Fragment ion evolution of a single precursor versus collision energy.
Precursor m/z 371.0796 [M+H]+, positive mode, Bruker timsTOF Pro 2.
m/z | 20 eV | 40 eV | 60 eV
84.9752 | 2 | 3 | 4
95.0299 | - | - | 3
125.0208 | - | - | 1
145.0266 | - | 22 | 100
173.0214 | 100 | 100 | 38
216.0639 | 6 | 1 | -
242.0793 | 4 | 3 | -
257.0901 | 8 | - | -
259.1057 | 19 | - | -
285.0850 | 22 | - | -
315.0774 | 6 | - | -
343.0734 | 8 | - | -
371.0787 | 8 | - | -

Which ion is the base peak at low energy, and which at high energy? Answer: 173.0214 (C8H4F3O+) and 145.0266 (C7H4F3+), respectively.
- What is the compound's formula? C15H13F3N4O2S
- Deduced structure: c1(C(=O)N2CCN(C(=O)c3ccc(C(F)(F)F)cc3)CC2)cnns1
